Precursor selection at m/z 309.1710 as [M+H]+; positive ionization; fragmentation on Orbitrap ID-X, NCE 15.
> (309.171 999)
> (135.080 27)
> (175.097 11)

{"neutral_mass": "308.1637", "candidate_formulas": "C18H20N4O (0.0 ppm), C8H18F2N10O (+1.3 ppm), C15H29FOS2 (-2.1 ppm), C13H20F4N4 (+4.3 ppm); 11 CHNOPSFCl formulas within 5 ppm", "formula": "C18H20N4O", "smiles": "COc1cccc(CCNc2nccn3nc(C4CC4)cc23)c1"}
